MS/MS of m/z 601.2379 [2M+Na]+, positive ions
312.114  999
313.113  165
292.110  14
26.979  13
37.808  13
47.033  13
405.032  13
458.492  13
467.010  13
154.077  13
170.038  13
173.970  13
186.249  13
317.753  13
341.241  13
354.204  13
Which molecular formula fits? C12H17F2N3O3. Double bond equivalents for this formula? 5. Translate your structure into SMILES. Cc1nn(C(F)F)c(C)c1CC(=O)NC(C)(C)C(=O)O. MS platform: Bruker timsTOF Pro 2. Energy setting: 20/40/60 eV combined. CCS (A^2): 219.8.
